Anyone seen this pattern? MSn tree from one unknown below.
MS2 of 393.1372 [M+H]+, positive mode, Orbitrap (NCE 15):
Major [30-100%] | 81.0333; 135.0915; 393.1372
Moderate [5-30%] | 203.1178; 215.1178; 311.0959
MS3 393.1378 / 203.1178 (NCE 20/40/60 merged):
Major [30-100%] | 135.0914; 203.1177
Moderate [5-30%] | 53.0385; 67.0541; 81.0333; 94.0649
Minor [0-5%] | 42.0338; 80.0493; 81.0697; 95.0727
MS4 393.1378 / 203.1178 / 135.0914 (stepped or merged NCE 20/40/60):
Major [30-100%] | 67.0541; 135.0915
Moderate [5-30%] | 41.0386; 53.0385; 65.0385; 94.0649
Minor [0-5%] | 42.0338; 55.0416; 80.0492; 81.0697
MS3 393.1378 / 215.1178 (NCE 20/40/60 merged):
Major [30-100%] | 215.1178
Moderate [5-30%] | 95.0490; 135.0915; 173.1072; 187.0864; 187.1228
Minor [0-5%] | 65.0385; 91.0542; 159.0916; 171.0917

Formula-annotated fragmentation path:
C21H21N4O2S+, minus C8H6N2OS gives C13H15N2O+
Q: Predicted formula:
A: C21H20N4O2S
Q: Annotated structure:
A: Cn1nc(CN(Cc2ccco2)C(=O)c2nc3ccccc3s2)c2c1CCC2
